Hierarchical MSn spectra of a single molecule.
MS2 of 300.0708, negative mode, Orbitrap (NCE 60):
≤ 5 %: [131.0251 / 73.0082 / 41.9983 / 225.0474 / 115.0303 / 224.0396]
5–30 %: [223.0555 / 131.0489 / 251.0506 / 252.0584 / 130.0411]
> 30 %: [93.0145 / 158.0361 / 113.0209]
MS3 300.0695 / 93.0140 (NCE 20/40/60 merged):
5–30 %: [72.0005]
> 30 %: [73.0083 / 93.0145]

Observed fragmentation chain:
C14H8F2N5O-, minus C8H6FN5O gives C6H2F-
Question: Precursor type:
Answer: [M-H]-
Question: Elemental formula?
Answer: C14H9F2N5O
Question: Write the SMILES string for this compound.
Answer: O=C(Nc1ccc(-n2cnnn2)cc1)c1ccc(F)cc1F
